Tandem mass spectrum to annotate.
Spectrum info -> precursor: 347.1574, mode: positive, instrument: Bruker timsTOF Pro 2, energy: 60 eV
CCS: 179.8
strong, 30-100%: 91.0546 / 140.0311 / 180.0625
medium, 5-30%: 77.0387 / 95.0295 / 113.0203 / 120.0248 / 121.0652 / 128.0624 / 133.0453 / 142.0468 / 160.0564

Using [M+H]+, the arithmetic 347.1574 - 1.0073 gives 346.1501 Da for M.
Filtering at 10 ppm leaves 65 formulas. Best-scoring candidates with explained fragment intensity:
C12H20F2N8S +0.4 ppm, 94%
C16H21F3N2O3 -0.9 ppm, 97%
C19H20F2N2O2 +2.4 ppm, 100%
On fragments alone C19H20F2N2O2 and C16H21F3N2O3 are a draw. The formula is C19H20F2N2O2 (+2.4 ppm, RDBE 10).
Explaining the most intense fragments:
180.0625 C10H8F2N+, loss of C9H13NO2
142.0468 C7H6F2N+, loss of C12H15NO2
140.0311 C7H4F2N+, loss of C12H17NO2
133.0453 C9H6F+, loss of C10H15FN2O2
121.0652 C8H9O+, loss of C11H12F2N2O
113.0203 C6H3F2+, loss of C13H18N2O2
95.0295 C6H4F+, loss of C13H17FN2O2
91.0546 C7H7+, loss of C12H14F2N2O2; benzyl/tropylium
77.0387 C6H5+, loss of C13H16F2N2O2; phenyl
Substructures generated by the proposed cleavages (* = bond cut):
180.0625 *C1CCN(c2ccc(F)cc2F)C1
121.0652 *C(OC)c1ccccc1
113.0203 *c1ccc(F)cc1F
91.0546 *C(*)c1ccccc1
The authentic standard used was N-[1-(2,4-difluorophenyl)pyrrolidin-3-yl]-2-methoxy-2-phenylacetamide, C19H20F2N2O2, SMILES COC(C(=O)NC1CCN(c2ccc(F)cc2F)C1)c1ccccc1.
